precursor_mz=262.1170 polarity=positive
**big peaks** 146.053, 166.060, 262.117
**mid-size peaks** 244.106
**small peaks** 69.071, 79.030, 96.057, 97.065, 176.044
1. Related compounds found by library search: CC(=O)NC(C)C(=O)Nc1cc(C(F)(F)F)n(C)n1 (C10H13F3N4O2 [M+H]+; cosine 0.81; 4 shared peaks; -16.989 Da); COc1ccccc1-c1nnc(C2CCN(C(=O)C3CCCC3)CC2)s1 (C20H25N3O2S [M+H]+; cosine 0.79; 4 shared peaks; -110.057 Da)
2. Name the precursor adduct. [M+H]+
3. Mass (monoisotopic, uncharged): 261.1089
4. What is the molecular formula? C11H14F3N3O
5. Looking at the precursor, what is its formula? C11H15F3N3O+
6. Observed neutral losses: H2O (water) to 244.106
7. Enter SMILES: Cc1c(C(F)(F)F)n[nH]c1NC(=O)C1CCCC1
8. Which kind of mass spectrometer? Bruker timsTOF Pro 2
9. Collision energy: stepped 20/40/60 eV
10. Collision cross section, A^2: 156.1
